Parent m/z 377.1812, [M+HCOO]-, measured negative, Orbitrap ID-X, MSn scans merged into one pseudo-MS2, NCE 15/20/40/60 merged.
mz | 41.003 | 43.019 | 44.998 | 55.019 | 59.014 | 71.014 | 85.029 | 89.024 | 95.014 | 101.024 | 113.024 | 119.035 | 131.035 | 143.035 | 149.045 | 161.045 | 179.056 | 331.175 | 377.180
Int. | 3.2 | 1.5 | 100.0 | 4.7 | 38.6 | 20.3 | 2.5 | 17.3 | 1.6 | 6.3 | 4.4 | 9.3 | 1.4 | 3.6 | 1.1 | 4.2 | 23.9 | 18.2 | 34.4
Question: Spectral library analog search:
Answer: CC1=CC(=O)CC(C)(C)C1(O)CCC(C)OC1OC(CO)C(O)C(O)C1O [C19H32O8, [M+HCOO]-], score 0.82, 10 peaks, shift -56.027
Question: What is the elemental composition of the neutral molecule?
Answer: C16H28O7
Question: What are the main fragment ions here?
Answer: 179.056 C6H11O6-, 59.014 C2H3O2-, 44.998 CHO2-
Question: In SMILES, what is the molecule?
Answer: OC1C(OC2CC(C(C)C)=CCC2(C)O)OC(CO)C(O)C1O
